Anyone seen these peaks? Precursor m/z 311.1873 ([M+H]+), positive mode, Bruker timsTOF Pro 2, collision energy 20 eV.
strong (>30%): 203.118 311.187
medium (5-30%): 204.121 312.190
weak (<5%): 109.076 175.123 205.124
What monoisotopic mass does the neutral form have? 310.1794
Formula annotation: C18H22N4O
Q: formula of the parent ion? C18H23N4O+
Annotate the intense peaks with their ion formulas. 203.118 C12H15N2O+
RDBE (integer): 10
Name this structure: N-(6-methylpyridin-2-yl)-1-[(pyridin-2-yl)methyl]piperidine-4-carboxamide
Output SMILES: c1(C)cccc(NC(=O)C2CCN(Cc3ccccn3)CC2)n1
